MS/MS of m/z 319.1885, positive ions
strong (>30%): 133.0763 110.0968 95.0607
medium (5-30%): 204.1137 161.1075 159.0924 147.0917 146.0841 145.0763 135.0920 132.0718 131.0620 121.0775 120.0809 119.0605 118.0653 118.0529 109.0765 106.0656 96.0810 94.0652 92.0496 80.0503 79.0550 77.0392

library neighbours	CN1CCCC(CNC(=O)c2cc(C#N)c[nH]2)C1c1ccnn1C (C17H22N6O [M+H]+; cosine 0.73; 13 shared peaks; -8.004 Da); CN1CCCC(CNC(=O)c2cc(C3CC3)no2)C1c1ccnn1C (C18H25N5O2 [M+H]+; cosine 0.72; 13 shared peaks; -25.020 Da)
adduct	[M+H]+
formula	C15H22N6O2
precursor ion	C15H23N6O2+
smiles	Cc1nonc1C(=O)NCC1CCCN(C)C1c1ccnn1C
instrument	Bruker timsTOF Pro 2
collision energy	60 eV
ccs	176.8
